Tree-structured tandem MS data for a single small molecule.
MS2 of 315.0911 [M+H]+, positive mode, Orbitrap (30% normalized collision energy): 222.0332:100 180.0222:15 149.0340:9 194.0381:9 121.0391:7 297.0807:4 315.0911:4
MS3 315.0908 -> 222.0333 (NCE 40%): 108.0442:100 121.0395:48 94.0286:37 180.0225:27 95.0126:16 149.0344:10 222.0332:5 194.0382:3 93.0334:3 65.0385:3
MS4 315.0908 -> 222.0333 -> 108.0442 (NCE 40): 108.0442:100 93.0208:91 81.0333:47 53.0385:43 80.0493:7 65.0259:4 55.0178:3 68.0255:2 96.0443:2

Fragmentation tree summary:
C15H15N4O2S+ -(C6H7N)-> C9H8N3O2S+
{"formula": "C15H14N4O2S", "name": "2-{[5-(furan-2-yl)-4-methyl-4H-1,2,4-triazol-3-yl]sulfanyl}-N-phenylacetamide", "smiles": "Cn1c(SCC(=O)Nc2ccccc2)nnc1-c1ccco1"}
